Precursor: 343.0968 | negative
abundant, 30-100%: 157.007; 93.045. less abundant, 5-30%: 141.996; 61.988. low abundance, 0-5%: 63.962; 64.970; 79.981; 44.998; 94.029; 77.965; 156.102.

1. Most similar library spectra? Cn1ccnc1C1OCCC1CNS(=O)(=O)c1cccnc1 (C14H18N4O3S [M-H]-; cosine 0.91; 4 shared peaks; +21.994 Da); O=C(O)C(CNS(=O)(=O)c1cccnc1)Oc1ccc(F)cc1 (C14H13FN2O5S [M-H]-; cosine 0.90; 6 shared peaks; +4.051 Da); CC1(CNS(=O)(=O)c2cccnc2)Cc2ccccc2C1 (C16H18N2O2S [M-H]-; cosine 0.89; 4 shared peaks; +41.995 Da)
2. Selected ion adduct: [M+HCOO]-
3. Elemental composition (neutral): C13H18N2O4S
4. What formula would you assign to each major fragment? 157.007 C5H5N2O2S-; 141.996 C5H4NO2S-; 63.962 O2S-
5. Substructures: carboxylic acid, sulfonamide, pyridine
6. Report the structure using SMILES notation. O=C(O)C1CCC(CNS(=O)(=O)c2cccnc2)CC1
7. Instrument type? Orbitrap ID-X
8. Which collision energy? NCE 60%
